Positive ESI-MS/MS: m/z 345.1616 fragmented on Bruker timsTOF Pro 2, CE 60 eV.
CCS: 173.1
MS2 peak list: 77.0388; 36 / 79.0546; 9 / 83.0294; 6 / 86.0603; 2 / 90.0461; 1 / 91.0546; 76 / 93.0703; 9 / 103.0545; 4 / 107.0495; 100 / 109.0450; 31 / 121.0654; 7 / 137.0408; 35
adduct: [M+H]+
formula: C19H21FN2O3
smiles: c1(F)ccc(C)cc1C(=O)NCc1cccc(OCC(=O)NCC)c1
